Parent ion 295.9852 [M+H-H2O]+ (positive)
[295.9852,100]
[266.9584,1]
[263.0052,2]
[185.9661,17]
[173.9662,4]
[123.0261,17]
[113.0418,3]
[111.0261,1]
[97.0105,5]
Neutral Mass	312.9884
Formula	C11H12BrN3OS
Smiles	Cc1ccsc1C(O)CNc1ncc(Br)cn1
Instrument	Orbitrap ID-X
Collision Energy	NCE 20
